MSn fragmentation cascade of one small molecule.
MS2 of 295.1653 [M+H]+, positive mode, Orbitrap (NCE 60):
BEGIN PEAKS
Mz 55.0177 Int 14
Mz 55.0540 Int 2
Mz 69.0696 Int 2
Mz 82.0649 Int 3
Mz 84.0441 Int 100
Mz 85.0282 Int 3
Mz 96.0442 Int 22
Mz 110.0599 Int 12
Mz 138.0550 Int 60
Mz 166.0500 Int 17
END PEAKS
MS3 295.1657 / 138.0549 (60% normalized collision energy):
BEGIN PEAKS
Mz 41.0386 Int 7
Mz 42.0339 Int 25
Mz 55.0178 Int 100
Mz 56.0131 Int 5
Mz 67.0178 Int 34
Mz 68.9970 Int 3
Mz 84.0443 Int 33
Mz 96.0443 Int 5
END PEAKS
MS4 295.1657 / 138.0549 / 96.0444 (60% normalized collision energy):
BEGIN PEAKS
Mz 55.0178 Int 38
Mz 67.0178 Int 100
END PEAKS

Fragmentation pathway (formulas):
C15H23N2O4+, minus C8H15NO2 gives C7H8NO2+, minus C2H2O gives C5H6NO+
Elemental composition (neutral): C15H22N2O4
Translate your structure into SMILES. CCC1(NC(=O)Cn2c(C)cc(O)cc2=O)CCOCC1
